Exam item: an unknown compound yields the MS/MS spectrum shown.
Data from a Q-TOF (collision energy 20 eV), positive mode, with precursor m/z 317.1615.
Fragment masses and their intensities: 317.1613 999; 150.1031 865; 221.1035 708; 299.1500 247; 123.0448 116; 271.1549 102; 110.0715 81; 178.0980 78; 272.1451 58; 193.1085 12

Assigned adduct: [M+H]+. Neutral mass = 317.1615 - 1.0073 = 316.1542 Da.
Mass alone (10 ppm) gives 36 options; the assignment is C16H20N4O3, error +2.2 ppm, RDBE 9.
Fragment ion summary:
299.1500 C16H19N4O2+, loss of water (H2O)
271.1549 C15H19N4O+, loss of CH2O2
221.1035 C10H13N4O2+, loss of C6H8O
150.1031 C8H12N3+, loss of C8H9NO3
123.0448 C7H7O2+, loss of C9H14N4O
Bond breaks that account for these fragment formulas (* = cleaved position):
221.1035 *C(=O)NC1CCCN(c2ccn(C)n2)C1=O
123.0448 *C(=O)c1ccc(CC)o1
Formula C16H20N4O3 - structure CCc1ccc(C(=O)NC2CCCN(c3ccn(C)n3)C2=O)o1.
